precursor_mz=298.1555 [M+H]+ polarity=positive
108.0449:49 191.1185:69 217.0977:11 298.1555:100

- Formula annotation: C17H19N3O2
- Parent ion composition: C17H20N3O2+
- What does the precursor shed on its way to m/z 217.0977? C5H7N
- SMILES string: Cc1c[nH]cc1C(=O)N1CC2CC(C1)c1cccc(=O)n1C2
- Proper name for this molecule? (1R,9S)-11-(4-methyl-1H-pyrrole-3-carbonyl)-7,11-diazatricyclo[7.3.1.0,2,7]trideca-2,4-dien-6-one
- Instrument: Bruker timsTOF Pro 2
- Energy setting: 20 eV
- CCS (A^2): 163.4
